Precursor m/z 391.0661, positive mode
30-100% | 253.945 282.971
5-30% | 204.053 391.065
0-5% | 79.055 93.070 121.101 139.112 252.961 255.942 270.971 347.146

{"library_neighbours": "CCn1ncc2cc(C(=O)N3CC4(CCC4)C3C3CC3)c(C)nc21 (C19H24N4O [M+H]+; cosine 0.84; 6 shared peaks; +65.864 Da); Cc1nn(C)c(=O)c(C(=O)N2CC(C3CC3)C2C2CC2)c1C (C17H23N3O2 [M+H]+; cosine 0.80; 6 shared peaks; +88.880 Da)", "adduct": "[M+H]+", "formula": "C18H19BrN2O3", "fragments": "282.971 C10H8BrN2O3+; 253.945 C9H5BrNO3+; 204.053 C10H8N2O3+", "smiles": "O=C1COc2cc(C(=O)N3CC(C4CC4)C3C3CC3)c(Br)cc2N1", "instrument": "Bruker timsTOF Pro 2", "collision_energy": "20 eV", "ccs": "181.6"}
